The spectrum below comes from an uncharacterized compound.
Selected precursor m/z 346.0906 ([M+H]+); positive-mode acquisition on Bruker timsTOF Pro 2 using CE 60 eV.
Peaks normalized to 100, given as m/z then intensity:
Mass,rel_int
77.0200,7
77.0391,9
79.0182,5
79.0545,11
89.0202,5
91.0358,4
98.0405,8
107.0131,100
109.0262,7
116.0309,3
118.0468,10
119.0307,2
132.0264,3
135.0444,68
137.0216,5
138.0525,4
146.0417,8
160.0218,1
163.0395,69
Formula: C15H14F3NO5. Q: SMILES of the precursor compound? O=C(c1ccc2c(c1)OCCO2)N1CCC(C(=O)O)(C(F)(F)F)C1.
